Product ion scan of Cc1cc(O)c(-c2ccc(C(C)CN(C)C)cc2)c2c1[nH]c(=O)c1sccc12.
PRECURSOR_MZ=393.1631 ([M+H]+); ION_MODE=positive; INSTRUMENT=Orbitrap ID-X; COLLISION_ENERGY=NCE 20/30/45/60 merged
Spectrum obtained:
strong (>30%): 320.074 348.105 393.162
medium (5-30%): 58.065 202.032 230.027 286.086 302.063 305.050 306.059 307.066 315.126
